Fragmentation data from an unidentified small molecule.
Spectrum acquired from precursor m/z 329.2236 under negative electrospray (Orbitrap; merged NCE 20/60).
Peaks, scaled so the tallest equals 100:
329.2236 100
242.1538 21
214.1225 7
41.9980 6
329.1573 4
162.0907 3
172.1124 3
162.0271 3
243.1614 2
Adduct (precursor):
[M-H]-
Formula, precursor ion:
C20H29N2O2-
Which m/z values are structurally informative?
41.9980 = cyanate
What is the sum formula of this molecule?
C20H30N2O2
Q: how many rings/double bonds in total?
7
What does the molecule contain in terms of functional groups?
amide, benzene ring
Any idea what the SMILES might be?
CC(C)NC(=O)C1(c2ccc(NC(=O)C(C)C)cc2)CCCCC1
